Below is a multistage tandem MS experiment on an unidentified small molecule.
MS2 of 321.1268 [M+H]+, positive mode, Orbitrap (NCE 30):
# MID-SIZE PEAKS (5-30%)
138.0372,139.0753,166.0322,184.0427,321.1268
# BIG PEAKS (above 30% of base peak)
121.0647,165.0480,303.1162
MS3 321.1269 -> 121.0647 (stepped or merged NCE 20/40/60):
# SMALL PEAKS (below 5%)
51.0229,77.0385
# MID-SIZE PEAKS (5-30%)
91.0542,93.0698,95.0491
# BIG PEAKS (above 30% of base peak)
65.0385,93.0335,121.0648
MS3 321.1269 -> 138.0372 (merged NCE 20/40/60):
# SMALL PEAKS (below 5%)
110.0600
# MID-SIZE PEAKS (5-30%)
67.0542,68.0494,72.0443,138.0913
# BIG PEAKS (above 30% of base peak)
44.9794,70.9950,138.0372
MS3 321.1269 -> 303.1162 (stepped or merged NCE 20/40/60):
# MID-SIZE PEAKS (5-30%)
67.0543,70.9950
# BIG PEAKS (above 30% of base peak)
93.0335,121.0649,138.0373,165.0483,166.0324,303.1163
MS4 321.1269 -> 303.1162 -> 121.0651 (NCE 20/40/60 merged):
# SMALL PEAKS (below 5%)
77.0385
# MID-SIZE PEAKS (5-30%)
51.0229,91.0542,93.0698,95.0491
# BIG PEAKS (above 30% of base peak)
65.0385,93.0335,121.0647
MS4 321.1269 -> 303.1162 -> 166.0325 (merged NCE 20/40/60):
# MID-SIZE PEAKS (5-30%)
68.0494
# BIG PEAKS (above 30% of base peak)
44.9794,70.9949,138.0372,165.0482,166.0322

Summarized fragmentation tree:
C16H21N2O3S+ -(C8H12N2O2S)-> C8H9O+
C16H21N2O3S+ -(C9H13NO3)-> C7H8NS+
C16H21N2O3S+ -(H2O)-> C16H19N2O2S+ -(C8H10N2OS)-> C8H9O+
C16H21N2O3S+ -(H2O)-> C16H19N2O2S+ -(C8H11NO)-> C8H8NOS+
What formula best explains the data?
C16H20N2O3S
What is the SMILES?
O=C(Cc1csc(C2CC2)n1)NC1C2CCC(C2)C1C(=O)O
